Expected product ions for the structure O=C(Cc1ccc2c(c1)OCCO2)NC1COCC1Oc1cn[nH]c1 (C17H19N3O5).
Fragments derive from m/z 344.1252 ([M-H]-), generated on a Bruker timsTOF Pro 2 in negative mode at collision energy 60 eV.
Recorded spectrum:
#Mass Int. ion
82.018 1.00 C3H2N2O-
93.035 0.21 C6H5O-
94.031 0.02 C5H4NO-
109.041 0.26 C5H5N2O-
119.013 0.09 C7H3O2-
121.030 0.48 C7H5O2-
147.009 0.12 C8H3O3-
Collision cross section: 176.6
